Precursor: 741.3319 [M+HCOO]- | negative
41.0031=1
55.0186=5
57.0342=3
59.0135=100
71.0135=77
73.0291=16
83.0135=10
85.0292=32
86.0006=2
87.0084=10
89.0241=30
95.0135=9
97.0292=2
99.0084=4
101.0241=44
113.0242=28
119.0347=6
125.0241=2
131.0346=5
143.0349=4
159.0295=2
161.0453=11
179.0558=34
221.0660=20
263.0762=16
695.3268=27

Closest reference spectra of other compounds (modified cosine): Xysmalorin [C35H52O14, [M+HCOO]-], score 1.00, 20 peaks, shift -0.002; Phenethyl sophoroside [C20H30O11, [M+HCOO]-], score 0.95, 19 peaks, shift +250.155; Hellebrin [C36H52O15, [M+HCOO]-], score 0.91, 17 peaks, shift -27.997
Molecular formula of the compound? C35H52O14
Annotate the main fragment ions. 179.0558 C6H11O6-; 101.0241 C4H5O3-; 85.0292 C4H5O2-; 71.0135 C3H3O2-; 59.0135 C2H3O2-
Any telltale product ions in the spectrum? 113.0242 = hexuronic-acid or hexose ring fragment; 59.0135 = acetate or sugar cross-ring ion
RDBE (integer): 10
Substructures: lactone, alcohol, glycoside, steroid-type tetracycle
Structure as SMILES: CC12CCC(OC3OC(CO)C(O)C(OC4OC(CO)C(O)C(O)C4O)C3O)CC1=CCC1C2CCC2(C)C(=C3COC(=O)C3)CCC12O
Instrument: Orbitrap ID-X, MSn scans merged into one pseudo-MS2
Which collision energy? merged NCE 15/20/40/60
